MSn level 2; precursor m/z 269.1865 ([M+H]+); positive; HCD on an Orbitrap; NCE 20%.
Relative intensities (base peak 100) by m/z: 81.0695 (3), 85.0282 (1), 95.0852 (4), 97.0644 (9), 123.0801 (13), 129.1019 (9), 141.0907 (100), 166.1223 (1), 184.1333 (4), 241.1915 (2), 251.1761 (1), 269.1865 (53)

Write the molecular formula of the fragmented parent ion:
C14H25N2O3+
Write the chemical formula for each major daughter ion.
141.0907 C8H13O2+; 129.1019 C6H13N2O+; 123.0801 C8H11O+; 97.0644 C6H9O+; 95.0852 C7H11+
Mass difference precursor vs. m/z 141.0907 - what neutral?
C6H12N2O
Give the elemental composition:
C14H24N2O3
IHD?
4
Write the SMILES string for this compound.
C1(CCC(=O)N2CCNC(=O)C2CC)CCCCO1
